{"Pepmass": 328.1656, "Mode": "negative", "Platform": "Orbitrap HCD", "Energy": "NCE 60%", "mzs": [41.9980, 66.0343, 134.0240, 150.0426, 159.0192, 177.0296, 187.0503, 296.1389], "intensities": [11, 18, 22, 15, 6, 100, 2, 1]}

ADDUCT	[M-H]-
CANDIDATE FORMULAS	C18H23N3O3 (-3.2 ppm), C12H28ClN3O5 (+3.4 ppm), C11H28N3O6P (+4.0 ppm), C10H25ClFN7O2 (-4.1 ppm); 17 CHNOPSFCl formulas within 5 ppm
FORMULA	C18H23N3O3
FRAGMENTS	177.0296 C8H5N2O3-; 134.0240 C7H4NO2-; 66.0343 C4H4N-
SMILES	COc1ccc(C(N)=O)cc1NC(=O)C(CC(C)C)n1cccc1
